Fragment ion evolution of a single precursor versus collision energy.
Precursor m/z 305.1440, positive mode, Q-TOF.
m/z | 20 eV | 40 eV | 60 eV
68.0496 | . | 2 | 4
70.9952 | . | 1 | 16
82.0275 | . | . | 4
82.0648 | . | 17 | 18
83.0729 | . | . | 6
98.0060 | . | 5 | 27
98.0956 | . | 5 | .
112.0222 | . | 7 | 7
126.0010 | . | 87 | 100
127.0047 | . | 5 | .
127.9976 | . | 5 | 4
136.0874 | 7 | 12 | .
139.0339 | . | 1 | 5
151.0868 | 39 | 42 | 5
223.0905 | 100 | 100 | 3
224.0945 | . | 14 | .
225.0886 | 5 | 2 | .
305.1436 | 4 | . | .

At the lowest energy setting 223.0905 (C11H15N2OS+) is the base peak; at the highest, 126.0010 (C5H4NOS+) is.
What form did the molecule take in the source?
[M+H]+
Assigned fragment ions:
223.0905 C11H15N2OS+, 136.0874 C7H10N3+, 126.0010 C5H4NOS+, 98.0060 C4H4NS+, 82.0648 C5H8N+
Formula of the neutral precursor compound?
C15H20N4OS
What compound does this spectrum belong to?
1-(4-methyl-1,3-thiazole-5-carbonyl)-2-[(4-methyl-1H-pyrazol-1-yl)methyl]piperidine
Propose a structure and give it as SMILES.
n1csc(C(=O)N2CCCCC2Cn2cc(C)cn2)c1C
